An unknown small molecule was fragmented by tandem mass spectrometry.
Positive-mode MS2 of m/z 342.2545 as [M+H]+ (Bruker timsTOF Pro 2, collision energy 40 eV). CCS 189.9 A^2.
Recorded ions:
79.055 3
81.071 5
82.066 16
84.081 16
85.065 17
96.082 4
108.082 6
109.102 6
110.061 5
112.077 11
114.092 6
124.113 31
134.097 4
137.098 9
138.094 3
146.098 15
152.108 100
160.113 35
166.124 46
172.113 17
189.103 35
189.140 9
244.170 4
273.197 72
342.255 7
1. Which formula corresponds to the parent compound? C21H31N3O
2. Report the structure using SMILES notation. CN(c1ccccc1)C1CCN(C(=O)C2CCCNC2C2CC2)CC1
